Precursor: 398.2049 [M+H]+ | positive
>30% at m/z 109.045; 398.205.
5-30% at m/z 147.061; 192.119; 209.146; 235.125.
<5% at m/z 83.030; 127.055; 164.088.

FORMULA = C23H25F2N3O
FRAGMENTS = 235.125 C13H16FN2O+, 147.061 C10H8F+, 109.045 C7H6F+
RDBE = 12
SMILES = O=C(NC1CCN(Cc2ccc(F)cc2)CC1)NC1C2Cc3cc(F)ccc3C21
NAME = 3-{4-fluoro-1H,1aH,6H,6aH-cyclopropa[a]inden-1-yl}-1-{1-[(4-fluorophenyl)methyl]piperidin-4-yl}urea
INSTRUMENT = Bruker timsTOF Pro 2
COLLISION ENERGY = 20/40/60 eV combined
CCS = 202.1
